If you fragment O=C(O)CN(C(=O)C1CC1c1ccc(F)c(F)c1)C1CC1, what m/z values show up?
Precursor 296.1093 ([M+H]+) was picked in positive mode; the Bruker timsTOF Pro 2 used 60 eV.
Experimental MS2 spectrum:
83.031 3
101.021 4
107.030 12
123.024 18
127.036 92 C7H5F2+
133.046 100
143.029 39 C10H4F+
151.035 31 C9H5F2+
153.051 9 C9H7F2+
163.036 65 C10H5F2+
180.039 4 C10H6F2O+
181.041 5
